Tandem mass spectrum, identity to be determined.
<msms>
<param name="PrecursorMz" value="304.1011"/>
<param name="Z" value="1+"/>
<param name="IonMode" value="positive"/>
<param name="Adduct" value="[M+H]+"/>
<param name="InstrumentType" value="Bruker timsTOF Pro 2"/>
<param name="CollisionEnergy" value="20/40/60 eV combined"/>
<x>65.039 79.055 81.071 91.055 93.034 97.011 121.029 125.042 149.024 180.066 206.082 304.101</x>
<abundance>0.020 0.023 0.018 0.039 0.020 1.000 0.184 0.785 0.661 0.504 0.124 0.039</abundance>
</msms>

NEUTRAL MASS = 303.0929
PRECURSOR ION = C16H18NO3S+
FRAGMENTS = 180.066 C9H10NO3+; 149.024 C8H5O3+; 125.042 C7H9S+; 121.029 C7H5O2+; 97.011 C5H5S+
FORMULA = C16H17NO3S
RDBE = 9
GROUPS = carboxylic acid; amide; benzene ring; thiophene
SMILES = CC(Cc1ccsc1)N(C)C(=O)c1cccc(C(=O)O)c1
